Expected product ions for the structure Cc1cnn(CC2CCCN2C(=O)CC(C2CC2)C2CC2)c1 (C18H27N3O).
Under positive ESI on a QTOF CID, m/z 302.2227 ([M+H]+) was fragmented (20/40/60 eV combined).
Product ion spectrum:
(84.0815,29)(C5H10N+) (93.0705,5)(C7H9+) (95.0862,22)(C7H11+) (137.0970,8)(C9H13O+) (166.1349,33)(C9H16N3+) (192.1141,4)(C10H14N3O+) (220.1708,100)(C14H22NO+) (302.2229,79)(C18H28N3O+)
CCS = 176.3
